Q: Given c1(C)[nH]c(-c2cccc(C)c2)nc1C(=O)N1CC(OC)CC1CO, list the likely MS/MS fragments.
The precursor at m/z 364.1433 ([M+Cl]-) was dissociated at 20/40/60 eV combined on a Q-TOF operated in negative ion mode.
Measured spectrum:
171.093 21 C11H11N2-
215.082 4
266.129 9 C16H16N3O-
278.131 3
296.140 11 C17H18N3O2-
298.155 3 C17H20N3O2-
328.166 100 C18H22N3O3-
CCS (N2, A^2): 267.4
